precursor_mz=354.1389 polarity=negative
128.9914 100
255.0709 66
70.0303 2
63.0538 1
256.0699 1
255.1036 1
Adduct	[M-H]-
Neutral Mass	355.1463
Candidate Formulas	C17H23ClFN3O2 (-0.3 ppm), C13H24F2N3O4P (-3.0 ppm), C12H26ClN5O3S (+4.8 ppm), C11H26N5O4PS (+5.2 ppm), C14H21N5O6 (-8.5 ppm); 57 CHNOPSFCl formulas within 10 ppm
Formula	C17H23ClFN3O2
Precursor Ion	C17H22ClFN3O2-
Fragments	255.0709 C12H13ClFN2O-; 128.9914 C6H3ClF-
Rdbe	7
Smiles	CC(C)(C)NC(=O)N1CCC(NC(=O)c2ccc(F)c(Cl)c2)CC1
Instrument	Bruker timsTOF Pro 2
Collision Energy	40 eV
Ccs	196.1
